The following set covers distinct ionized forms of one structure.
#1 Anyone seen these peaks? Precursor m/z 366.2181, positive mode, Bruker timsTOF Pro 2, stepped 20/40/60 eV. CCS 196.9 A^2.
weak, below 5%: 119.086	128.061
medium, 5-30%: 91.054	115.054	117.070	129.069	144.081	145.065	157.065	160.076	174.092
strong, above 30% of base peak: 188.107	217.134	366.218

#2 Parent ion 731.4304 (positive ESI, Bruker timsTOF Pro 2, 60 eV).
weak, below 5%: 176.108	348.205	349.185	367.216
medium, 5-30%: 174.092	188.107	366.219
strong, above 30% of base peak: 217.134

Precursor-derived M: 365.2108 from 366.2181 as [M+H]+, 365.2116 from 731.4304 as [2M+H]+.
{"formula": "C22H27N3O2", "fragments": "from the [2M+H]+ precursor, 366.219 C22H28N3O2+; 217.134 C13H17N2O+; 188.107 C12H14NO+; 174.092 C11H12NO+", "smiles": "COc1ccccc1C1CNCCN1C(=O)c1ccc2c(c1)CCNCC2", "name": "7-[2-(2-methoxyphenyl)piperazine-1-carbonyl]-2,3,4,5-tetrahydro-1H-3-benzazepine"}
